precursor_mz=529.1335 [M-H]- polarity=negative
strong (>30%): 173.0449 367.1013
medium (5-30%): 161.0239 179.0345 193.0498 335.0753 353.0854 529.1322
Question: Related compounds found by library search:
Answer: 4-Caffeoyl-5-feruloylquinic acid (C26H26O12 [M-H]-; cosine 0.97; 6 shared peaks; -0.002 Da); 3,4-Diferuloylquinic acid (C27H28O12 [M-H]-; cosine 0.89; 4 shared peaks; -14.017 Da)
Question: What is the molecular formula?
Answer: C26H26O12
Question: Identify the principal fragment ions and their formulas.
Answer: 367.1013 C17H19O9-, 335.0753 C16H15O8-, 173.0449 C7H9O5-
Question: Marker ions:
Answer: 179.0345 = caffeate
Question: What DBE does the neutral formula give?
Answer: 14
Question: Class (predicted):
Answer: Organooxygen compounds / Alcohols and polyols
Question: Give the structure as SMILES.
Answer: COc1ccc(C=CC(=O)OC2C(O)CC(O)(C(=O)O)CC2OC(=O)C=Cc2ccc(O)c(O)c2)cc1O
Question: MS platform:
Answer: Orbitrap ID-X
Question: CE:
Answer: NCE 20%
